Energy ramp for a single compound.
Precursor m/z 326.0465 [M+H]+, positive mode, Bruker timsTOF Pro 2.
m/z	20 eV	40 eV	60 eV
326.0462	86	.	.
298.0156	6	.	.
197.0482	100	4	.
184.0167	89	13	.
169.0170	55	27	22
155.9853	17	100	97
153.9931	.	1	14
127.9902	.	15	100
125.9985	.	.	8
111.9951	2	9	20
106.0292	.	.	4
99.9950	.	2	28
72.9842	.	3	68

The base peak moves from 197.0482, C9H10ClN2O+, at the lowest energy to 127.9902, C5H3ClNO+, at the highest.
Question: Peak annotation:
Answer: 197.0482 C9H10ClN2O+; 184.0167 C8H7ClNO2+; 169.0170 C7H6ClN2O+; 155.9853 C6H3ClNO2+; 127.9902 C5H3ClNO+; 111.9951 C5H3ClN+; 99.9950 C4H3ClN+
Question: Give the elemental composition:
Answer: C14H13Cl2N3O2
Question: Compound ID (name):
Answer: 5-chloro-N-(5-chloropyridin-2-yl)-6-ethoxy-N-methylpyridine-3-carboxamide
Question: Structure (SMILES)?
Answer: CCOc1ncc(C(=O)N(C)c2ccc(Cl)cn2)cc1Cl
